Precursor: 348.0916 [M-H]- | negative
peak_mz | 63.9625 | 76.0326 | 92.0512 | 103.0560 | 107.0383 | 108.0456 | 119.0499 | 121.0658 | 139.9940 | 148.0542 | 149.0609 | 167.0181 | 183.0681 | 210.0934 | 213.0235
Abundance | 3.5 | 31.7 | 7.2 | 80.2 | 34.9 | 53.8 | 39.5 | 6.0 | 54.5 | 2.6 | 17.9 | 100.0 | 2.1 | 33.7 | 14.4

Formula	C17H19NO5S
Smiles	CCOc1ccccc1NS(=O)(=O)c1ccc(CCC(=O)O)cc1
Name	3-{4-[(2-ethoxyphenyl)sulfamoyl]phenyl}propanoic acid
Instrument	Bruker timsTOF Pro 2
Collision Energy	60 eV
Ccs	171.2
